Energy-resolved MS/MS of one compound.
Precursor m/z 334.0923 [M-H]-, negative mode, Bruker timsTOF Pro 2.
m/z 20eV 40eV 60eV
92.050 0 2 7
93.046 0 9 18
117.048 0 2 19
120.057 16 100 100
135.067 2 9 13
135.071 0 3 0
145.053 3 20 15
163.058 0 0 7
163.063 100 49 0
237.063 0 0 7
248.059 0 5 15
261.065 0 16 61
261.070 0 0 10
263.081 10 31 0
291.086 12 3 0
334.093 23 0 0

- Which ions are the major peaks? 120.057 C6H6N3-, 93.046 C5H5N2-
- What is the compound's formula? C15H12F3N5O
- Assigned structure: FC(F)(F)c1cccc(-c2noc(C3CCCc4[nH]nnc43)n2)c1
